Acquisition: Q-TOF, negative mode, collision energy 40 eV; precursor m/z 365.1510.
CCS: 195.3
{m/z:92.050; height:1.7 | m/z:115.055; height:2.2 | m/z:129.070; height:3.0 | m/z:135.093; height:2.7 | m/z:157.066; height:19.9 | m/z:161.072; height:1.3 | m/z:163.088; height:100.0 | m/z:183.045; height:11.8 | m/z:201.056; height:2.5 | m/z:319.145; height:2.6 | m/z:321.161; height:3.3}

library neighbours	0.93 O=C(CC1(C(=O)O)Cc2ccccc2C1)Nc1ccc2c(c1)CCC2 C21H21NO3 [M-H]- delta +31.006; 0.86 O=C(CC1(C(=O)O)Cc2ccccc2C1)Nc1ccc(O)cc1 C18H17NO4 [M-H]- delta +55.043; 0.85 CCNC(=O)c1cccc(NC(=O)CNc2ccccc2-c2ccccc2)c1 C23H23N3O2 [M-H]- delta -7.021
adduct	[M-H]-
neutral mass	366.1580
formula	C21H22N2O4
smiles	CN(C)C(=O)c1cccc(NC(=O)CC2(C(=O)O)Cc3ccccc3C2)c1
